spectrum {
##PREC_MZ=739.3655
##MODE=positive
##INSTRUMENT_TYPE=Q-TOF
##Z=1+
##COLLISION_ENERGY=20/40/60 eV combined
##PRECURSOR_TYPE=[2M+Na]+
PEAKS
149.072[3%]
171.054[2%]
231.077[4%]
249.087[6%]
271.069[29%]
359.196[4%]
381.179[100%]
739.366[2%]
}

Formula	C20H26N2O4
Precursor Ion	C40H52N4NaO8+
Smiles	O=C1CN(C(=O)CCC(=O)OC2CCCCCCC2)c2ccccc2N1
